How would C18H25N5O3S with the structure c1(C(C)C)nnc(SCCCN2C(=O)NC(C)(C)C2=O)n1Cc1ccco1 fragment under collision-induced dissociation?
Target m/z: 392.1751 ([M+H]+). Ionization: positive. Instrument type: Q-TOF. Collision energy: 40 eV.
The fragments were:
81.034 : 1.000 <C5H5O+>
113.072 : 0.027 <C5H9N2O+>
141.066 : 0.026 <C6H9N2O2+>
141.103 : 0.088 <C7H13N2O+>
169.098 : 0.195 <C8H13N2O2+>
CCS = 195.5
